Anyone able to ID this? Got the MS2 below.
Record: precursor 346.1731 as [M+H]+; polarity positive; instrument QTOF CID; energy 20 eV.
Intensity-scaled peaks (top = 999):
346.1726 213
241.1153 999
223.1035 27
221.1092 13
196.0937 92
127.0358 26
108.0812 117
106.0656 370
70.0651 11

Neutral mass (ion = [M+H]+): 346.1731 - 1.0073 = 345.1658 Da.
formula_candidates=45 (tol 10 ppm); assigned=C19H21F2N3O; error=+1.6 ppm; rdbe=10
Proposed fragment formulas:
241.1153 C12H15F2N2O+, loss of C7H7N
196.0937 C11H12F2N+, loss of C8H10N2O
108.0812 C7H10N+, loss of C12H12F2N2O
106.0656 C7H8N+, loss of C12H14F2N2O
Hit: 1-[(2,4-difluorophenyl)methyl]-3-{[1-(pyridin-3-yl)ethyl]amino}piperidin-2-one, C19H21F2N3O, CC(NC1CCCN(Cc2ccc(F)cc2F)C1=O)c1cccnc1
